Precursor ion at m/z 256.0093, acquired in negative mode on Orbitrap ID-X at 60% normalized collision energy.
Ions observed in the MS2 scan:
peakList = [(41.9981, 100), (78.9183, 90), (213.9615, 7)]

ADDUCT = [M-H]-
FORMULA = C9H12BrN3O
SMILES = O=C(c1n[nH]c(C)c1Br)N1CC(C)C1
